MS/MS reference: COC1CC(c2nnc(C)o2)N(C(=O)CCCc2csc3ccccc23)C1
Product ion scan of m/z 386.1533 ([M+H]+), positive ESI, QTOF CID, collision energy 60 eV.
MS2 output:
+++ 30-100%: 147.027, 68.051
++ 5-30%: 203.054, 185.043, 184.035, 175.058, 161.043, 142.078, 141.071, 134.019, 128.062, 100.076
+ 0-5%: 160.035, 152.063, 135.027, 85.040
